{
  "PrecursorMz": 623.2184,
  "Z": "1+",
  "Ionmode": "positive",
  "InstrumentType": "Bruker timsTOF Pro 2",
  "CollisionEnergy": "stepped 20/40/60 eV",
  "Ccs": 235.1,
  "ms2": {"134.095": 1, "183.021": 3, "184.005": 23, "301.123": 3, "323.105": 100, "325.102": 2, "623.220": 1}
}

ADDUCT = [2M+Na]+
FORMULA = C13H20N2O4S
PRECURSOR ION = C26H40N4NaO8S2+
SMILES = C1CC(C)CCC1(NC(=O)CN1CSCC1=O)C(=O)O
